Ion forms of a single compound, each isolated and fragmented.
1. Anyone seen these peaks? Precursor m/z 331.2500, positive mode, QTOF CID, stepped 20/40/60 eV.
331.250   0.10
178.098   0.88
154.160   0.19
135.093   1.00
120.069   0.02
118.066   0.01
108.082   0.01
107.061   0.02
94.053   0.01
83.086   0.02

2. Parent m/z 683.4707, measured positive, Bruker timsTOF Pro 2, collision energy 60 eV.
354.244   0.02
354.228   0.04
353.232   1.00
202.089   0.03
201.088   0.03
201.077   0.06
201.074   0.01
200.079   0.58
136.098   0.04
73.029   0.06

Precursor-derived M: 330.2427 from 331.2500 as [M+H]+; 330.2407 from 683.4707 as [2M+Na]+.
1. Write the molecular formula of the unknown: C19H30N4O
2. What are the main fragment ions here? from the [M+H]+ precursor, 178.098 C9H12N3O+, 154.160 C10H20N+, 135.093 C8H11N2+
3. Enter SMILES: O=C(NCc1cn2c(n1)CCCC2)N(CC1CC1)C1CCCCC1
